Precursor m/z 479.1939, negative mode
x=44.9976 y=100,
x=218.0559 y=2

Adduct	[M+HCOO]-
Formula	C24H26N4O4
Fragments	44.9976 CHO2-
Smiles	COC(=O)c1ccc2c(=O)n(CCc3ccccc3)c(N3CCC(C(N)=O)CC3)nc2c1
Name	METHYL 2-(4-CARBAMOYLPIPERIDIN-1-YL)-4-OXO-3-(2-PHENYLETHYL)-3,4-DIHYDROQUINAZOLINE-7-CARBOXYLATE
Instrument	Orbitrap ID-X
Collision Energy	60% (normalized)
